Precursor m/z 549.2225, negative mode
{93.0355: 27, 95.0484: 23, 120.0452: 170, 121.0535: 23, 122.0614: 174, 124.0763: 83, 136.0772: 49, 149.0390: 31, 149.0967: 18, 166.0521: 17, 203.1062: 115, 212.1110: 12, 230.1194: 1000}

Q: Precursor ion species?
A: [2M-H]-
Q: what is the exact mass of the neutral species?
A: 275.1158
Q: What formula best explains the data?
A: C15H17NO4
Q: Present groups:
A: carboxylic acid, amide, furan
Q: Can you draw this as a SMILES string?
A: O=C(O)C1c2ccoc2CCN1C(=O)C1CC2CC2C1
Q: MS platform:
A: Bruker timsTOF Pro 2
Q: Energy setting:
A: 60 eV
Q: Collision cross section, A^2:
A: 226.6
